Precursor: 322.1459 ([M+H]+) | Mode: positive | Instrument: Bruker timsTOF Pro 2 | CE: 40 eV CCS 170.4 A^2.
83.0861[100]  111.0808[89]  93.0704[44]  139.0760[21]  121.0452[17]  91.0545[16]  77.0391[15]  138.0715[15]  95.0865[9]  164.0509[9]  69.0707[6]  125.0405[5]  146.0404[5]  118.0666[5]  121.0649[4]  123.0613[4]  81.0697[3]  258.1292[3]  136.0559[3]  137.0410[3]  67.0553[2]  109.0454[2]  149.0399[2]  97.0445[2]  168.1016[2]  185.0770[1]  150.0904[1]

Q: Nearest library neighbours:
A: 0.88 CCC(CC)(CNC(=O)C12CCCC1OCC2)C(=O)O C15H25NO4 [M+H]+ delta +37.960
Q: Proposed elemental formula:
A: C17H20FNO4
Q: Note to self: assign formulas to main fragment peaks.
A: 138.0715 C8H9FN+; 121.0452 C8H6F+; 111.0808 C7H11O+; 95.0865 C7H11+; 93.0704 C7H9+; 91.0545 C7H7+; 83.0861 C6H11+; 77.0391 C6H5+
Q: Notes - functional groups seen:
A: carboxylic acid; amide; benzene ring; aryl fluoride
Q: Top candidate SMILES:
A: O=C(O)C(CNC(=O)C12CCCC1OCC2)c1ccc(F)cc1
